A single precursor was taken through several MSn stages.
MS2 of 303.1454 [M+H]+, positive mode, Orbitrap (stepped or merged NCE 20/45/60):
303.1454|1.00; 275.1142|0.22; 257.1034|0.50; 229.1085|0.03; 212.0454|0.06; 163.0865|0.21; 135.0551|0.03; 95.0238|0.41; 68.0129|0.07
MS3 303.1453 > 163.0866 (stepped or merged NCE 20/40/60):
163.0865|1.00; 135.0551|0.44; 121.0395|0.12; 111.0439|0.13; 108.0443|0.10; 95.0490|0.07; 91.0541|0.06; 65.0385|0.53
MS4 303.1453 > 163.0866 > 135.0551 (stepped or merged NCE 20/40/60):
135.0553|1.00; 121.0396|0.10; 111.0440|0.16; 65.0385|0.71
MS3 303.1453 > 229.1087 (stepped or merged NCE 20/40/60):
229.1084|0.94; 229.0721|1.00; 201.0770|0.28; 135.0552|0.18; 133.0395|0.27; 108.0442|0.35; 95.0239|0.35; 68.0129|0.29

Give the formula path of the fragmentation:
C15H19N4O3+ -(C3H6O2)-> C12H13N4O+
Formula	C15H18N4O3
Smiles	CCOC(=O)c1cnc(Nc2ccc(OCC)cc2)nc1N
